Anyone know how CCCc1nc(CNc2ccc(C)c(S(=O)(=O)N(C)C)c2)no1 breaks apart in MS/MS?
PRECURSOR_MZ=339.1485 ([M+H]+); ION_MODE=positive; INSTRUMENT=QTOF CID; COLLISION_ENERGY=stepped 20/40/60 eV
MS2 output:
227.086=100[C10H15N2O2S+] 160.087=32[C9H10N3+] 118.065=22[C8H8N+] 269.107=20[C11H17N4O2S+] 119.073=19[C8H9N+] 231.137=14 91.054=14[C7H7+] 182.027=13[C8H8NO2S+] 117.058=8[C8H7N+] 134.062=8 133.077=7 144.068=7
